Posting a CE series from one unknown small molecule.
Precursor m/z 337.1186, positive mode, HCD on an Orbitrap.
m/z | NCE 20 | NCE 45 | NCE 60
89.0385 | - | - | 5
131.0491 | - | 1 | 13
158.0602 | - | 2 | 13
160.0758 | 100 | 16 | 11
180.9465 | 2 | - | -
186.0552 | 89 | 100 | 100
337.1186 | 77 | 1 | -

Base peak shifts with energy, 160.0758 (C10H10NO+) first, then 186.0552 (C11H8NO2+) at the top of the ramp.
1. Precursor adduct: [M+H]+
2. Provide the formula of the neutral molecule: C19H16N2O4
3. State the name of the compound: CeMMEC1
4. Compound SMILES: Cn1cc(C(=O)Nc2ccc3c(c2)OCCO3)c2ccccc2c1=O
